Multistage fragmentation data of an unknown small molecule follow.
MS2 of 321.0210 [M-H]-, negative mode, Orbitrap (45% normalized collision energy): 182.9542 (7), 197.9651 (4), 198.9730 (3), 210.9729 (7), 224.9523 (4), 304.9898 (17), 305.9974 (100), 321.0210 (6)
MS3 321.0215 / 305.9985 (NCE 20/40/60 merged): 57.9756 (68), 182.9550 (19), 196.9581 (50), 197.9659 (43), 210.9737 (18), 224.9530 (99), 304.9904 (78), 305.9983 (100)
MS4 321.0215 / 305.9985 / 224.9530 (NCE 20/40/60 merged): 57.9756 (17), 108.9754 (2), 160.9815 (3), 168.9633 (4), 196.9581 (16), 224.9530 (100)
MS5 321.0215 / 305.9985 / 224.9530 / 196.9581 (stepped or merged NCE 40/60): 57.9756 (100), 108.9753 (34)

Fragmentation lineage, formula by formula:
C13H10ClN4O2S-, minus CH3 gives C12H7ClN4O2S-, minus C4H5N2 gives C8H2ClN2O2S-, minus CO gives C7H2ClN2OS-
State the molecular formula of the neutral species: C13H11ClN4O2S. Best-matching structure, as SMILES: COc1ccc(Cl)c2sc(NC(=O)c3ccnn3C)nc12.
